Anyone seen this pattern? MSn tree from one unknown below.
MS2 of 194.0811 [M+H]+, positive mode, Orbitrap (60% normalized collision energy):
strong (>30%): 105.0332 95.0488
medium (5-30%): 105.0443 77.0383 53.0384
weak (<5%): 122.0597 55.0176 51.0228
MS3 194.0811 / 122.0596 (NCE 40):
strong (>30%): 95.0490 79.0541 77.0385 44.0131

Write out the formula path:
C10H12NO3+, minus C3H4O2 gives C7H8NO+
formula: C10H11NO3
smiles: O=C(O)CCNC(=O)c1ccccc1
name: Betamipron
